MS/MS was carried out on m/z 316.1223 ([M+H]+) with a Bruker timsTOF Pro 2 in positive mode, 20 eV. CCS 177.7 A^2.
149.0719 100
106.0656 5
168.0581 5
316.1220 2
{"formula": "C17H18ClN3O", "smiles": "Cc1cccc(CNC(=O)N2CCc3cc(Cl)ccc3C2)n1"}
